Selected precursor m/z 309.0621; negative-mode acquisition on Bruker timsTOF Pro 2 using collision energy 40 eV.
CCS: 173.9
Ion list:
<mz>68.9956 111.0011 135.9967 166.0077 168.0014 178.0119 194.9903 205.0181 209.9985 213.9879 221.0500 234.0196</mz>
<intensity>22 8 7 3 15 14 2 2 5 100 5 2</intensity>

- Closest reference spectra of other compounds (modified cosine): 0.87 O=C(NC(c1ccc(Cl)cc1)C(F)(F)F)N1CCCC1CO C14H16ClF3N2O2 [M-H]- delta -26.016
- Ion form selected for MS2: [M-H]-
- Possible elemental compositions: C11H14F3N2O3P (-0.1 ppm), C12H14ClF3N2O2 (-0.7 ppm), C9H15ClF4N2O3 (-4.4 ppm), C13H15N2O5P (-8.0 ppm); 64 CHNOPSFCl formulas within 10 ppm
- Formula: C12H14ClF3N2O2
- Product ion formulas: 213.9879 C9H3ClF2NO-, 168.0014 C8H4ClFN-, 68.9956 CF3-
- RDBE: 5
- Structural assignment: CN(CCO)C(=O)NC(c1ccc(Cl)cc1)C(F)(F)F
